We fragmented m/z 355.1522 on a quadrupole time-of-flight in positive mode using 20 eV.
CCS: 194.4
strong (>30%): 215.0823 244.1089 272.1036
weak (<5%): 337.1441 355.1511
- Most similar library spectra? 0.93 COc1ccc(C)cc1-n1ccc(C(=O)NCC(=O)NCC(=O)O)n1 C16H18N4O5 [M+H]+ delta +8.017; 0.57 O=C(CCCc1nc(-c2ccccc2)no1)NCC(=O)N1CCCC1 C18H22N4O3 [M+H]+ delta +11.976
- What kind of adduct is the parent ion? [M+H]+
- Formula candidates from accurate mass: C15H27ClO7 (+1.1 ppm), C17H18N6O3 (+2.5 ppm), C19H24F2O2S (-4.5 ppm), C12H19ClN10O (+4.9 ppm), C15H17F3N6O (+9.4 ppm); 71 CHNOPSFCl formulas within 10 ppm
- what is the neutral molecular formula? C17H18N6O3
- Which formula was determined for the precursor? C17H19N6O3+
- Identify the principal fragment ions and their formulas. 272.1036 C14H14N3O3+, 244.1089 C13H14N3O2+, 215.0823 C12H11N2O2+
- Which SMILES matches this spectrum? N(C(=O)CNC(=O)c1ccn(-c2cc(C)ccc2OC)n1)c1cn[nH]c1
